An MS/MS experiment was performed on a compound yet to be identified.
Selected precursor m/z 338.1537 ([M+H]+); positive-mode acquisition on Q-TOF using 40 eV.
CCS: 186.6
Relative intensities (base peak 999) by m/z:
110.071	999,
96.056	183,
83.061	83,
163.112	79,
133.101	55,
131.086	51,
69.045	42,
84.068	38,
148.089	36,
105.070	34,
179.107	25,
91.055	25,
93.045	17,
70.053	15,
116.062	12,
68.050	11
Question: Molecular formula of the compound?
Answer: C16H23N3O3S
Question: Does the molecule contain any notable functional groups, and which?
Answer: methoxy, sulfonamide, benzene ring, pyrazole
Question: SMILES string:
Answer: COc1cc(C)c(S(=O)(=O)N(C)c2cnn(C)c2)cc1C(C)C
